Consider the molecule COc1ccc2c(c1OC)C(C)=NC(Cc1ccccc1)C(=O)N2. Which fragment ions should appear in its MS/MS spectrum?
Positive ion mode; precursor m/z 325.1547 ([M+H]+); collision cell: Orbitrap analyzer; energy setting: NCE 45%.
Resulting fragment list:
219.0765	100	C11H11N2O3+
191.0811	67	C10H11N2O2+
191.0574	42	C10H9NO3+
176.0341	30	C9H6NO3+
201.0657	28	C11H9N2O2+
176.0704	21	C10H10NO2+
163.0627	20	C9H9NO2+
202.0494	18	C11H8NO3+
